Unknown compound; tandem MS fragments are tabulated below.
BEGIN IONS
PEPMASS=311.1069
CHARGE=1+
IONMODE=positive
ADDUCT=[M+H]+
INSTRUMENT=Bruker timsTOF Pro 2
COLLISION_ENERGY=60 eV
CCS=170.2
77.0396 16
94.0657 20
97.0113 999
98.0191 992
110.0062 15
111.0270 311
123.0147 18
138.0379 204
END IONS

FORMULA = C14H18N2O4S
GROUPS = ester, imide, thiazole
SMILES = CCOC(=O)C(C)(C)c1csc(CN2C(=O)CCC2=O)n1
